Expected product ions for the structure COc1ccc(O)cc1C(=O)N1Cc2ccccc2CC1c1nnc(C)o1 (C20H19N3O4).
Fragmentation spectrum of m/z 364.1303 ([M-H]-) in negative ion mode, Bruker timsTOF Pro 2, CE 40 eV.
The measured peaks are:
large: 248.072, 332.105. medium: 83.026, 108.022, 136.017, 234.055, 247.064, 264.066, 348.099, 349.108.
